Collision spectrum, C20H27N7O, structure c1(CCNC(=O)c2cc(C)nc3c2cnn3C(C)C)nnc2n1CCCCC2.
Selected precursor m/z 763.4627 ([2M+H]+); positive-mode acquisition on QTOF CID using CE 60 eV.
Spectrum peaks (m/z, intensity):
M/Z, Abundance, ion
164.119, 27, C9H14N3+
364.225, 4, C20H26N7+
382.236, 100, C20H28N7O+
